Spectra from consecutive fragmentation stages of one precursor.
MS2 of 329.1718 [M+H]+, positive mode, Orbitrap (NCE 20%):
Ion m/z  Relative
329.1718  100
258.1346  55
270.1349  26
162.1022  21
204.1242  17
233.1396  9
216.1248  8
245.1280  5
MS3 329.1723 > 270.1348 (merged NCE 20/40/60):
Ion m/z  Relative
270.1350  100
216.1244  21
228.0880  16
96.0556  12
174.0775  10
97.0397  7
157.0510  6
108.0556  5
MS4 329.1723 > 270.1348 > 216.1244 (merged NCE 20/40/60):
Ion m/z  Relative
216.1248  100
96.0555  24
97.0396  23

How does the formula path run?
C16H21N6O2+ -(C2H5NO)-> C14H16N5O+ -(C3H2O)-> C11H14N5+
{"formula": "C16H20N6O2", "smiles": "CC(=O)N1CC(C(=O)Nc2cc(C(C)C)nn2-c2ncccn2)C1"}
